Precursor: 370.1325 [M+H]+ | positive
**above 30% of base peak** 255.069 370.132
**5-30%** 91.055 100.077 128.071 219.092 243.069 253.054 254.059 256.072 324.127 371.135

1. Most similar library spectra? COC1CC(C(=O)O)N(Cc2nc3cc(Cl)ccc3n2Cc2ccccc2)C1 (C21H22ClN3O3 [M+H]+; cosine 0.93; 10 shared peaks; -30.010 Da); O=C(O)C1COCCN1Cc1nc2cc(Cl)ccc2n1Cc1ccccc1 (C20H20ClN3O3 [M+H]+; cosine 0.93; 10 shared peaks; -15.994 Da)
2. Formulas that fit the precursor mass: C11H22F3NO9 (+1.5 ppm), C17H23NO6S (+1.7 ppm), C20H20ClN3O2 (+2.2 ppm); 90 CHNOPSFCl formulas within 10 ppm
3. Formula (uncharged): C20H20ClN3O2
4. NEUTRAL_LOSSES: CH2O2 (formic acid (or H2O + CO)) to 324.127
5. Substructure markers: 91.055 = benzyl/tropylium
6. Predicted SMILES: O=C(O)C1CCCN1Cc1nc2cc(Cl)ccc2n1Cc1ccccc1
7. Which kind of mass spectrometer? Bruker timsTOF Pro 2
8. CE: 20/40/60 eV combined
9. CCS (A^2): 187.7
